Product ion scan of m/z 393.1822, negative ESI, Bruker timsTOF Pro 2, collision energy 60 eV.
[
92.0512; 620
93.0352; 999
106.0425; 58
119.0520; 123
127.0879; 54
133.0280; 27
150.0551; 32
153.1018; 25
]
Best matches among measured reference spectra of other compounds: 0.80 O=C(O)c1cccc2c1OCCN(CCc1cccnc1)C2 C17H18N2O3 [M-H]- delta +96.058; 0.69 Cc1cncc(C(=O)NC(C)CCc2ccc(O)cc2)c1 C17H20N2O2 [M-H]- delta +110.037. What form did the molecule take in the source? [M-H]-. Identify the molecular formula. C23H26N2O4. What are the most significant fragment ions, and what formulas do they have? 127.0879 C6H11N2O-; 119.0520 C8H7O-; 106.0425 C7H6O-; 93.0352 C6H5O-; 92.0512 C6H6N-. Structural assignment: O=C(NC1COc2ccccc2C1)C1CCN(C(=O)COc2ccccc2)CC1.
